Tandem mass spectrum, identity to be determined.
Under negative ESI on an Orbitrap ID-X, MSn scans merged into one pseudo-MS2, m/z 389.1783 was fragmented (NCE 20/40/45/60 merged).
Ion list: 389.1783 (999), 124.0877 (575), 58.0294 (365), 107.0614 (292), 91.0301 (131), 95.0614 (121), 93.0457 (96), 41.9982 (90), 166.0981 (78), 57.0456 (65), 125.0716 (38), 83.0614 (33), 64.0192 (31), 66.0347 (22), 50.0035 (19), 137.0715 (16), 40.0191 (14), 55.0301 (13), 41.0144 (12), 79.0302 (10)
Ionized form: [M-H]-
Fragmentation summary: 124.0877 C6H10N3-, 107.0614 C6H7N2-, 95.0614 C5H7N2-, 91.0301 C5H3N2-, 58.0294 C2H4NO-
Ion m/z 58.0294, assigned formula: C2H4NO-
Interpret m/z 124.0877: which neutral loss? C17H12FNO
Candidate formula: C23H23FN4O
Degrees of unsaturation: 14
Candidate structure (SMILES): Cn1cc(CCNC(=O)CCc2c(-c3ccccc3)[nH]c3ccc(F)cc23)cn1
Molecule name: 3-(5-fluoro-2-phenyl-1H-indol-3-yl)-N-[2-(1-methyl-1H-pyrazol-4-yl)ethyl]propanamide
